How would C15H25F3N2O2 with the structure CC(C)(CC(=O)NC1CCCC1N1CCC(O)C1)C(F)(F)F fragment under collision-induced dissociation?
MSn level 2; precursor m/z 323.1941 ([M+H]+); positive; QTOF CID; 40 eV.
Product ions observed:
{67.055, 11} C5H7+ / {84.081, 99} C5H10N+ / {85.045, 8} C5H6F+ / {87.061, 6} C5H8F+ / {88.076, 4} C4H10NO+ / {105.052, 6} C5H7F2+ / {110.061, 8} C6H8NO+ / {130.067, 2} C6H9FNO+ / {150.073, 95} C6H10F2NO+ / {153.052, 7} C6H8F3O+ / {154.123, 8} C9H16NO+ / {170.079, 97} C6H11F3NO+ / {236.126, 100} C11H17F3NO+
